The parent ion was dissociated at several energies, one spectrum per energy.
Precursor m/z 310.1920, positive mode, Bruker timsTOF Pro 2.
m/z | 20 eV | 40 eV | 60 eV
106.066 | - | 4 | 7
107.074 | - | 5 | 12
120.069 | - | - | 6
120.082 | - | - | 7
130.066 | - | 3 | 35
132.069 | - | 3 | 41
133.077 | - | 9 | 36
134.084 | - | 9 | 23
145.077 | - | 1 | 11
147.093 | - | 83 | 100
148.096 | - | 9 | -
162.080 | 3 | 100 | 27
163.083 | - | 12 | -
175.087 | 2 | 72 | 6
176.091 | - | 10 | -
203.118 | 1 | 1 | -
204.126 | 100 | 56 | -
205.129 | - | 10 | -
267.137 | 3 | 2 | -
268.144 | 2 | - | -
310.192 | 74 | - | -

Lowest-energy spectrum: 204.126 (C12H16N2O+) on top. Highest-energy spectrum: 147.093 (C9H11N2+) on top.
- Anyone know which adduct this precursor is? [M+H]+
- Annotated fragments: 204.126 C12H16N2O+; 175.087 C10H11N2O+; 162.080 C9H10N2O+; 147.093 C9H11N2+; 145.077 C9H9N2+; 134.084 C8H10N2+; 133.077 C8H9N2+; 132.069 C8H8N2+
- Candidate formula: C19H23N3O
- Suggested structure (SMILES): CCCN1C(=O)CCc2cc(NCc3ccc(C)cn3)ccc21
